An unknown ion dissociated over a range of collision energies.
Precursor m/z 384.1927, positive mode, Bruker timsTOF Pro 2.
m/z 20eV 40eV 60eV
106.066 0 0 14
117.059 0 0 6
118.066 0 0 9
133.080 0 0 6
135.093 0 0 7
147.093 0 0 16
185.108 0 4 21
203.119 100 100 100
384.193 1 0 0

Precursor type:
[M+H]+
Major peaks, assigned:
203.119 C12H15N2O+; 185.108 C12H13N2+; 147.093 C9H11N2+; 106.066 C7H8N+
Formula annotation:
C21H25N3O4
Annotation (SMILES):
COc1ccc(OC)c(NC(=O)C(C)Nc2cccc(N3CCCC3=O)c2)c1
